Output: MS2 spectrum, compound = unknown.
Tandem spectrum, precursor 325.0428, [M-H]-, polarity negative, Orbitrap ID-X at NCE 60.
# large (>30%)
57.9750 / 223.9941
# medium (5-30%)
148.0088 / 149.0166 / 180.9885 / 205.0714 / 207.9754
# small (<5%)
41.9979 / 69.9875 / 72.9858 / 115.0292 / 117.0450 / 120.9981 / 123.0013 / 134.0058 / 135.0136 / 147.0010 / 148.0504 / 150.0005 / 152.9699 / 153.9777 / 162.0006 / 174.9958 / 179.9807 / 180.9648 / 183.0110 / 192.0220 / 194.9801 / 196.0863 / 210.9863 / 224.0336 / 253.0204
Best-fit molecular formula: C12H14N4O3S2
Which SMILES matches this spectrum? CCOC(=O)N1CCc2c(sc3[nH]c(=S)n(N)c(=O)c23)C1
